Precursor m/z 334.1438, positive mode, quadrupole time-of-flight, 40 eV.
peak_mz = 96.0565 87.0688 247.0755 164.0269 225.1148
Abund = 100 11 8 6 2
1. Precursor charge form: [M+H]+
2. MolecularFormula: C16H20ClN5O
3. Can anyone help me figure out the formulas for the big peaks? 247.0755 C12H12ClN4+; 164.0269 C9H7ClN+; 96.0565 C4H6N3+
4. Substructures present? amide, aniline nitrogen, benzene ring, aryl chloride
5. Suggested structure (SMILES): CN(C)C(=O)CC1CN(Cc2cnn(C)n2)c2ccc(Cl)cc21
